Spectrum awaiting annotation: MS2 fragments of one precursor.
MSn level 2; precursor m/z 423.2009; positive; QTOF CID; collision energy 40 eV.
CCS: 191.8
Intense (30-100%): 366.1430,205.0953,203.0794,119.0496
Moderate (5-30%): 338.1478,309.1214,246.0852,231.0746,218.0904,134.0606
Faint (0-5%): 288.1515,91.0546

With [M+H]+ as the ion type, we get M = 423.2009 - 1.0073 = 422.1936.
The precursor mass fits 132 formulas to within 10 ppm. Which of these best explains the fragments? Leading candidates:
C22H29F2N2O2P +0.4 ppm, 100%
C21H25F3N4O2 +1.6 ppm, 100%
C19H22N10O2 +2.1 ppm, 100%
Although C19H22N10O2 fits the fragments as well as C21H25F3N4O2 does, the formula is C21H25F3N4O2 (+1.6 ppm, RDBE 10).
Assigned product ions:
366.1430 C18H19F3N3O2+, loss of C3H7N
338.1478 C17H19F3N3O+, loss of C4H7NO
309.1214 C16H16F3N2O+, loss of C5H10N2O
246.0852 C10H11F3N3O+, loss of C11H15NO
231.0746 C10H10F3N2O+, loss of C11H16N2O
218.0904 C9H11F3N3+, loss of C12H15NO2
205.0953 C9H12F3N2+, loss of C12H14N2O2
203.0794 C9H10F3N2+, loss of C12H16N2O2
119.0496 C8H7O+, loss of C13H19F3N4O
Rough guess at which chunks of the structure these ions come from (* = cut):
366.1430 *C(=O)c1cccc(CNC(=O)C(C)c2c(C)nn(CC(F)(F)F)c2C)c1
338.1478 *c1cccc(CNC(=O)C(C)c2c(C)nn(CC(F)(F)F)c2C)c1
246.0852 *NC(=O)C(C)c1c(C)nn(CC(F)(F)F)c1C
231.0746 *C(=O)C(C)c1c(C)nn(CC(F)(F)F)c1C
Annotation: Cc1nn(CC(F)(F)F)c(C)c1C(C)C(=O)NCc1cccc(C(=O)NC2CC2)c1, C21H25F3N4O2
